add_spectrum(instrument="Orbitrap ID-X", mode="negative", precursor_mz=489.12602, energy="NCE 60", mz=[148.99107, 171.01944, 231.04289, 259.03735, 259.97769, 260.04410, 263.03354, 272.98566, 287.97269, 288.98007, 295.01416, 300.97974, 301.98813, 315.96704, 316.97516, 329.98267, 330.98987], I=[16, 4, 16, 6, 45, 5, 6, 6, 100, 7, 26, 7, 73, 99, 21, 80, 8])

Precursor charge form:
[M-H]-
Write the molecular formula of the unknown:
C24H25Cl2FN4O2
Molecular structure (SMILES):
C12CC(COc3cc4ncnc(Nc5ccc(Cl)c(Cl)c5F)c4cc3OC)CC1CN(C)C2
What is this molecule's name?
Tesevatinib
